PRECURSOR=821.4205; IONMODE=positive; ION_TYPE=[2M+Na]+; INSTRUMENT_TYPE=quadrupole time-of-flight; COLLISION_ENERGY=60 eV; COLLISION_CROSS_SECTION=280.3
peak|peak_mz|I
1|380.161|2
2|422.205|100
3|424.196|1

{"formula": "C22H29N3O4", "smiles": "CCN(Cc1ccc2c(c1)OCO2)C(=O)C1CCCOC1c1ccnn1C(C)C"}
